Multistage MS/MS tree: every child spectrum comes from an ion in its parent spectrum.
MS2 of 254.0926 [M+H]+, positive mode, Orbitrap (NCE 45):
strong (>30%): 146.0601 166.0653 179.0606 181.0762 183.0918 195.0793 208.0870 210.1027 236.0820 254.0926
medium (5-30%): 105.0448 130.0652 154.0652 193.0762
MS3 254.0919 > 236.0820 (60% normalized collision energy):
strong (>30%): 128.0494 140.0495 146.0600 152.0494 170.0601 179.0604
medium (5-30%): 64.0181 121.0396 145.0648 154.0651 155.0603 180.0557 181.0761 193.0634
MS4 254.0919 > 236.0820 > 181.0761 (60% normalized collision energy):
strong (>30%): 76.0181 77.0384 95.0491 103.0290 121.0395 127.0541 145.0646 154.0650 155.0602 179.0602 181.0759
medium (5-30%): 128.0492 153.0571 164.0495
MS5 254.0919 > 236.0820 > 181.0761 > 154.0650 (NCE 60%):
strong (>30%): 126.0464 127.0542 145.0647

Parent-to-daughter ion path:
C14H12N3O2+ -(H2O)-> C14H10N3O+ -(C2HNO)-> C12H9N2+ -(CHN)-> C11H8N+
Q: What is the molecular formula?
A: C14H11N3O2
Q: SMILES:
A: Cn1nc(C(=O)O)c2c(-c3ccccc3)ccnc21
